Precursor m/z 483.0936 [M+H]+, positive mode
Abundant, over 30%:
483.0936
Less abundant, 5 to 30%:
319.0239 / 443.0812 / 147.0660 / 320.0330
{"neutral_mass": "482.0870", "formula": "C23H14ClF3N6O", "fragments": "443.0812 C23H13ClFN6O+, 319.0239 C16H7ClF3N2+, 147.0660 C7H7N4+", "smiles": "[O-][n+]1cccc(-c2nc3c(Cl)cccc3cc2C(Nc2ncnc3cccnc23)C(F)(F)F)c1", "name": "Seletalisib", "instrument": "Orbitrap ID-X", "collision_energy": "20% (normalized)"}
